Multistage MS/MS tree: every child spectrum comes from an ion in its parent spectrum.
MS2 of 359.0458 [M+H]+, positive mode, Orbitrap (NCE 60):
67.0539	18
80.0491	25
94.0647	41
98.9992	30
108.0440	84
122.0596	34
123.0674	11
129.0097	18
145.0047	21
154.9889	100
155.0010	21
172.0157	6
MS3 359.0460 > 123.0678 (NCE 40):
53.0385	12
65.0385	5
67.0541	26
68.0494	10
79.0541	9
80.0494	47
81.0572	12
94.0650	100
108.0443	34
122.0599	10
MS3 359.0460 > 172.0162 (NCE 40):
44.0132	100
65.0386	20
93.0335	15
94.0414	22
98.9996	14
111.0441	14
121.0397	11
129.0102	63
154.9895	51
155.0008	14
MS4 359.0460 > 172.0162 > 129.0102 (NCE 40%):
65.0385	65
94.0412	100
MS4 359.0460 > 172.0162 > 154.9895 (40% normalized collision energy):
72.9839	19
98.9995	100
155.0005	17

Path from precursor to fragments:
C14H16ClN2O5S+ -(C7H9NO3S)-> C7H7ClNO2+ -(CHNO)-> C6H6ClO+
C14H16ClN2O5S+ -(C7H9NO3S)-> C7H7ClNO2+ -(H3N)-> C7H4ClO2+
Neutral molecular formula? C14H15ClN2O5S. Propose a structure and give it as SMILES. NC(=O)C1CCS(=O)(=O)C12CN(C(=O)c1ccc(Cl)c(O)c1)C2.
